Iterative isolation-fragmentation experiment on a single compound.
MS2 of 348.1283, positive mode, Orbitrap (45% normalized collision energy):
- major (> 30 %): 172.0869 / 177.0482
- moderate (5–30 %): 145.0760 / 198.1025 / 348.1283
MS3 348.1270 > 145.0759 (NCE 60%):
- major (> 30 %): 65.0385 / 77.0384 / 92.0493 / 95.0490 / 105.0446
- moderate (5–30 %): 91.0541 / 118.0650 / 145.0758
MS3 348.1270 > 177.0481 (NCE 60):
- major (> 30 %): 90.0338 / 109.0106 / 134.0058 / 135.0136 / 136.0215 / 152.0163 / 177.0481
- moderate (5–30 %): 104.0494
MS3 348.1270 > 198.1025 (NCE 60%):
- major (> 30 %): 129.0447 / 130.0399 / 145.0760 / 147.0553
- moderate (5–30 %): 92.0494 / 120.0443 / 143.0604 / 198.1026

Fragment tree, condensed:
C19H18N5S+ -(C10H9N3)-> C9H9N2S+
C19H18N5S+ -(C7H6N2S)-> C12H12N3+
1. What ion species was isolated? [M+H]+
2. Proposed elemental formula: C19H17N5S
3. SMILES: c1ccc2nc(N3CCN(c4nsc5ccccc45)CC3)cnc2c1
